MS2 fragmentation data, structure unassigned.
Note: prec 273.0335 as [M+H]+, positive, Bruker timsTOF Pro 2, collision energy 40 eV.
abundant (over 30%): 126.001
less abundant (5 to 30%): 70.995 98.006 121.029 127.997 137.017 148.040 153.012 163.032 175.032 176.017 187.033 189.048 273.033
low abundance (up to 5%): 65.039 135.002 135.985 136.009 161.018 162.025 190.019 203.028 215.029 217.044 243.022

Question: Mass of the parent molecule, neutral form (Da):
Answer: 272.0256
Question: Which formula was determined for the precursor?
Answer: C13H9N2O3S+
Question: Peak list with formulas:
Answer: 215.029 C11H7N2OS+; 153.012 C6H5N2OS+; 137.017 C6H5N2S+; 121.029 C7H5O2+; 65.039 C5H5+
Question: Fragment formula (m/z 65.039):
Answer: C5H5+
Question: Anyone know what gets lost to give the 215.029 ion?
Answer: C2H2O2
Question: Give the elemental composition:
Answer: C13H8N2O3S
Question: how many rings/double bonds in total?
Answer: 11
Question: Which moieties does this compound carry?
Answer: benzene ring; thiophene; pyrimidine
Question: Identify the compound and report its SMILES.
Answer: c1nc(Oc2ccc3c(c2)OCO3)c2sccc2n1
Question: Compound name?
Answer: 4-(1,3-dioxaindan-5-yloxy)thieno[3,2-d]pyrimidine
